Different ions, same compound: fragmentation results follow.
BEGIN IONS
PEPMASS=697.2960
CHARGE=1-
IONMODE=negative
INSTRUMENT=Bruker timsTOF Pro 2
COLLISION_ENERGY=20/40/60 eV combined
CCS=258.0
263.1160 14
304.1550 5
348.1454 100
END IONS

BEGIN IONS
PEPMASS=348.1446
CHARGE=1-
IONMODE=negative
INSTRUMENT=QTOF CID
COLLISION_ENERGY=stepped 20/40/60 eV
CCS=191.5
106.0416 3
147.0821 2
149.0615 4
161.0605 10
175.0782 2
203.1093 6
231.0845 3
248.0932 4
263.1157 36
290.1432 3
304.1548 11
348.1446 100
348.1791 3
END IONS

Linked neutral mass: 349.1516 from 697.2960 as [2M-H]-; 349.1519 from 348.1446 as [M-H]-
{"formula": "C18H23NO6", "fragments": "from the [2M-H]- precursor, 348.1454 C18H22NO6-; 304.1550 C17H22NO4-", "smiles": "COCCN1C(=O)CCC(C(=O)O)C1c1cccc2c1OCCCO2"}
